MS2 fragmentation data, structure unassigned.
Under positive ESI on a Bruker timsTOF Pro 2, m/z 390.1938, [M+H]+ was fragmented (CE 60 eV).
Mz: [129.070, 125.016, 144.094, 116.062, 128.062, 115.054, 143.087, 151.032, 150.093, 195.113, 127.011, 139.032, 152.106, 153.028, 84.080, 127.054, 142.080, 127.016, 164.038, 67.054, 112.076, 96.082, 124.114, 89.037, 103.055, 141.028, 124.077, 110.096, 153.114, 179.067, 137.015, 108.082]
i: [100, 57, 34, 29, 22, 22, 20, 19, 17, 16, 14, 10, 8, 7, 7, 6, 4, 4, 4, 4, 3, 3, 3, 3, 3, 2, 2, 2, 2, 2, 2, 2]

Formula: C21H28ClN3O2
Smiles: CC1CC1C(NC(=O)N1CCCCC1C1CNC(=O)C1)c1ccc(Cl)cc1
Name: N-[(4-chlorophenyl)(2-methylcyclopropyl)methyl]-2-(5-oxopyrrolidin-3-yl)piperidine-1-carboxamide
